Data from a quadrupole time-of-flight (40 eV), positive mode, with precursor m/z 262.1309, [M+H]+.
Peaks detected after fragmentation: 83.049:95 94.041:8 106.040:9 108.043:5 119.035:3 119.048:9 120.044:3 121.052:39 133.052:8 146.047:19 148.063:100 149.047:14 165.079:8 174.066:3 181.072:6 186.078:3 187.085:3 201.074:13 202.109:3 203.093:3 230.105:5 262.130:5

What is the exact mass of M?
261.1226
The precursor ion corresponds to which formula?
C12H16N5O2+
Fragment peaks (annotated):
230.105 C11H12N5O+; 202.109 C10H12N5+; 165.079 C7H9N4O+; 148.063 C6H6N5+; 146.047 C6H4N5+; 108.043 C6H6NO+; 106.040 C5H4N3+; 94.041 C4H4N3+
How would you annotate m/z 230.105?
C11H12N5O+
Neutral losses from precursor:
CH4O (methanol) to 230.105
Formula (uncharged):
C12H15N5O2
How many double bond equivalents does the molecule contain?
8
Functional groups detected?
methoxy, pyrimidine
Candidate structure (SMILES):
COCc1ncc(-c2noc(C3CC3C)n2)c(N)n1
